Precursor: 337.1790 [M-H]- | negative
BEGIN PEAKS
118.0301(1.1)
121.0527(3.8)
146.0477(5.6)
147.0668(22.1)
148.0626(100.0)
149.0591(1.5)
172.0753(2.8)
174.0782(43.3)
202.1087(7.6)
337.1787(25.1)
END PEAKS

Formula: C18H22N6O
Rdbe: 11
Smiles: COc1cccc(N2CCC(Nc3ncnc4c3cnn4C)CC2)c1
Instrument: Bruker timsTOF Pro 2
Collision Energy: 40 eV
Ccs: 191.7
